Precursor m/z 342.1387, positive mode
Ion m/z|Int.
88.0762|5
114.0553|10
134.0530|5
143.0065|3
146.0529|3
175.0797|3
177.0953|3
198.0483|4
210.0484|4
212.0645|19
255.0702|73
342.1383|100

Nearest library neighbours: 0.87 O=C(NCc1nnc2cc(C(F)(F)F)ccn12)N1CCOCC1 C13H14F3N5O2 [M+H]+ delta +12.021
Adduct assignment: [M+H]+
Neutral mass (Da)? 341.1306
State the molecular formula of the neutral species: C16H21ClFN3O2
Which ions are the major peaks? 255.0702 C12H13ClFN2O+; 212.0645 C11H12ClFN+; 114.0553 C5H8NO2+
Name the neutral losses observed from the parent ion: C4H9NO (morpholine) to 255.0702
Write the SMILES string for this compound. CN1CCC(NC(=O)N2CCOCC2)C1c1ccc(Cl)c(F)c1
Instrument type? Bruker timsTOF Pro 2
CE: 20/40/60 eV combined
Collision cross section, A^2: 182.2
